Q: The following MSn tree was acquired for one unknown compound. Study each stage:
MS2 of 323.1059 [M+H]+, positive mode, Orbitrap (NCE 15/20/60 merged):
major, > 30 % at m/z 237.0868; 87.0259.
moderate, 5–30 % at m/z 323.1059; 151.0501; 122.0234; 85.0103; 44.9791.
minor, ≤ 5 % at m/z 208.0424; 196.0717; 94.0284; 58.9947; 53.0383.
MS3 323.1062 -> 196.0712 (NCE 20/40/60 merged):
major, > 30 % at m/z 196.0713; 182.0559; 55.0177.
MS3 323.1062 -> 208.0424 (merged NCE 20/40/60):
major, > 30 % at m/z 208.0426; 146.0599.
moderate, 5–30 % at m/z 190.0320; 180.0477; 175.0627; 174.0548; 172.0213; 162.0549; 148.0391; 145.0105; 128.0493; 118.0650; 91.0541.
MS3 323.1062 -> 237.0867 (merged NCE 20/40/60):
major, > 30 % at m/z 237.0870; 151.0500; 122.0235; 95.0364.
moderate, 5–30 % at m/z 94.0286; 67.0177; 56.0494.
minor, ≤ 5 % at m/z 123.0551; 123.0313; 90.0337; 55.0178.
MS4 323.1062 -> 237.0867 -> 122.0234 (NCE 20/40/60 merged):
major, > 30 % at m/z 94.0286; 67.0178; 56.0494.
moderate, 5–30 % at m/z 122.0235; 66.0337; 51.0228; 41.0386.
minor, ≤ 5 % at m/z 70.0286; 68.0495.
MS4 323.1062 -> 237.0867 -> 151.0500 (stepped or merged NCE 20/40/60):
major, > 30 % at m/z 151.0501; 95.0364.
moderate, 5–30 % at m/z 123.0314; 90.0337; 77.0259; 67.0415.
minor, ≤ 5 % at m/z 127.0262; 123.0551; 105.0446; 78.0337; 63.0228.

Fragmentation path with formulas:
C15H19N2O4S+ -(C5H9NO2)-> C10H10NO2S+
C15H19N2O4S+ -(C4H6S)-> C11H13N2O4+ -(C5H9NO2)-> C6H4NO2+
C15H19N2O4S+ -(C4H6S)-> C11H13N2O4+ -(C4H6O2)-> C7H7N2O2+
Elemental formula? C15H18N2O4S. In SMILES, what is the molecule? COC(=O)C1CN(C(=O)c2ccnc(OC3CCSC3)c2)C1.
